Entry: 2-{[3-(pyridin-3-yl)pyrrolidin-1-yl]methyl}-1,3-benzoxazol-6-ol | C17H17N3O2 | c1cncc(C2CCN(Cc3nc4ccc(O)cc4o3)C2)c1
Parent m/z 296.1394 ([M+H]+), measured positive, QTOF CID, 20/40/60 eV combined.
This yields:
DOMINANT | 296.140 / 161.108 / 148.040
INTERMEDIATE | 149.108 / 132.081 / 130.066 / 120.045 / 117.058 / 106.066
MINOR | 134.096 / 120.081 / 92.050
